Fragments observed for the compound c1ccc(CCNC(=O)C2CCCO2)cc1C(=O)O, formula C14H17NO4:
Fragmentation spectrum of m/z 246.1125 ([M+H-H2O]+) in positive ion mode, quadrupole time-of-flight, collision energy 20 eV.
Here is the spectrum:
218.1171 100
200.1076 76
105.0709 50
